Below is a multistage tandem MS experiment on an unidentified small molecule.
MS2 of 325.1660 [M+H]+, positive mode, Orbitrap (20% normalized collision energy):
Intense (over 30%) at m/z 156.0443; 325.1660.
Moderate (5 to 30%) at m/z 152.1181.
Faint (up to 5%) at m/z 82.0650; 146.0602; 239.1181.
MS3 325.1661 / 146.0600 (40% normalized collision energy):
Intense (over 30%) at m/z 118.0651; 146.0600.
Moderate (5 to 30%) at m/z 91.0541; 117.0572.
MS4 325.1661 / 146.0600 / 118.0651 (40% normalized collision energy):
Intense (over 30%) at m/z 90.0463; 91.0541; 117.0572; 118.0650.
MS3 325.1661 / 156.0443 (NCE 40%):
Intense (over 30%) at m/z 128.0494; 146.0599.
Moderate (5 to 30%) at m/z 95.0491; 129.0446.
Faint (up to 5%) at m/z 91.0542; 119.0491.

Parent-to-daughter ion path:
C18H21N4O2+, minus C8H15N3O gives C10H6NO+
Question: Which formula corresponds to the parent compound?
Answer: C18H20N4O2
Question: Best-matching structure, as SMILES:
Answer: c12ccccc1c(C(=O)N1CCC(N3CCNC3=O)CC1)cnc2
